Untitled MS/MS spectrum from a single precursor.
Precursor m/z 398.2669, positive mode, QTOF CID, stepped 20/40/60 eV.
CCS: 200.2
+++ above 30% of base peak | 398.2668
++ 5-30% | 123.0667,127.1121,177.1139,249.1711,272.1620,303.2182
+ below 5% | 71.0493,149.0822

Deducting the [M+H]+ adduct from the precursor gives 398.2669 - 1.0073 = 397.2596 Da.
formula_candidates=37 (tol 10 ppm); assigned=C21H31N7O; error=+1.5 ppm; rdbe=10
Peak-by-peak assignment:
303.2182 C17H27N4O+, loss of C4H5N3
272.1620 C13H18N7+, loss of C8H14O
249.1711 C13H21N4O+, loss of C8H11N3
177.1139 C9H13N4+, loss of C12H19N3O
149.0822 C7H9N4+, loss of C14H23N3O
127.1121 C8H15O+, loss of C13H17N7
123.0667 C5H7N4+, loss of C16H25N3O
These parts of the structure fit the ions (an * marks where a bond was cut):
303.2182 *C1CCN(c2cc(NC3CCCOC3C(C)C)ncn2)CC1
272.1620 *Nc1cc(N2CCC(Nc3cccnn3)CC2)ncn1
177.1139 *N1CCC(Nc2cccnn2)CC1
127.1121 *C1CCCOC1C(C)C
With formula C21H31N7O, the structure that explains the spectrum is CC(C)C1OCCCC1Nc1cc(N2CCC(Nc3cccnn3)CC2)ncn1.
Note: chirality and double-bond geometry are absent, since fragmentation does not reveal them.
